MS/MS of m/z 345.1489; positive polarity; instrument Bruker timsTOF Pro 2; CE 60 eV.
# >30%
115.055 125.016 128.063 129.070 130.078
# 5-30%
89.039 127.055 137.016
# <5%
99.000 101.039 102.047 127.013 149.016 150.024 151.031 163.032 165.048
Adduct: [M+H]+
Fragments: 130.078 C10H10+; 129.070 C10H9+; 125.016 C7H6Cl+
Formula: C18H21ClN4O
Rdbe: 10
Smiles: Cc1nnc(CNC(=O)C2(Cc3ccccc3Cl)CC2)n1C1CC1
Name: 1-[(2-chlorophenyl)methyl]-N-[(4-cyclopropyl-5-methyl-4H-1,2,4-triazol-3-yl)methyl]cyclopropane-1-carboxamide
